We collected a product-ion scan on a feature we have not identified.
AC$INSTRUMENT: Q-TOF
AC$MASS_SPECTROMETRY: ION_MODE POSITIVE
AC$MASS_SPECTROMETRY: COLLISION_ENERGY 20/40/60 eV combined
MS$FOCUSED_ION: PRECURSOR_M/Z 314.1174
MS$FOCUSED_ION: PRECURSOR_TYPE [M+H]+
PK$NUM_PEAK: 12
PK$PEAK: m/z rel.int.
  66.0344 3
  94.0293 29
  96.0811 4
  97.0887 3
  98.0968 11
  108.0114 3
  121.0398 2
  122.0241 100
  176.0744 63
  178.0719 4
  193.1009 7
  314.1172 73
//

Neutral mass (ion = [M+H]+): 314.1174 - 1.0073 = 313.1101 Da.
Accurate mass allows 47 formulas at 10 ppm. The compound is C13H19N3O4S (+1.6 ppm, 6 rings plus double bonds).
Fragments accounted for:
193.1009 C7H17N2O2S+, loss of C6H3NO2
176.0744 C7H14NO2S+, loss of C6H6N2O2
122.0241 C6H4NO2+, loss of C7H16N2O2S
98.0968 C6H12N+, loss of C7H8N2O4S
97.0887 C6H11N+, loss of C7H9N2O4S
96.0811 C6H10N+, loss of C7H10N2O4S
94.0293 C5H4NO+, loss of C8H16N2O3S
66.0344 C4H4N+, loss of C9H16N2O4S
Assign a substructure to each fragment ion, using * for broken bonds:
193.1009 *NCC1CCN(S(C)(=O)=O)CC1
176.0744 *CC1CCN(S(C)(=O)=O)CC1
122.0241 *C(=O)c1cccnc1O
98.0968 *CC1CCN(*)CC1
The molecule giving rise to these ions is CS(=O)(=O)N1CCC(CNC(=O)c2cccnc2O)CC1 (C13H19N3O4S).
